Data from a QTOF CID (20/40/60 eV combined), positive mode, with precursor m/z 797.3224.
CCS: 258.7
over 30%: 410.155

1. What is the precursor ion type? [2M+Na]+
2. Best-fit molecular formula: C22H23F2NO3
3. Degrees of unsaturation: 11
